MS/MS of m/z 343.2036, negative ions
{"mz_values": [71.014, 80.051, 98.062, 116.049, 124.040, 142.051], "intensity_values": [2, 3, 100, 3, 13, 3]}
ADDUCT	[M-H]-
CANDIDATE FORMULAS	C20H28N2O3 (+2.6 ppm), C10H29FN8O2S (-2.7 ppm), C13H25FN8O2 (+7.0 ppm); 27 CHNOPSFCl formulas within 10 ppm
FORMULA	C20H28N2O3
FRAGMENTS	142.051 C6H8NO3-, 124.040 C6H6NO2-, 98.062 C5H8NO-
SMILES	c1ccc(CNC(=O)C2CC(C(=O)O)C2)c(CN2CCCCC2C)c1
INSTRUMENT	Bruker timsTOF Pro 2
COLLISION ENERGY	60 eV
CCS	187.9
